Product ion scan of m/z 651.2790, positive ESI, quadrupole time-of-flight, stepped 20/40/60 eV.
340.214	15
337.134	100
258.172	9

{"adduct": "[2M+Na]+", "formula": "C15H20F2N2O3", "rdbe": "6", "smiles": "C1CCC1(O)CCNC(=O)NCCOc1ccc(F)cc1F"}
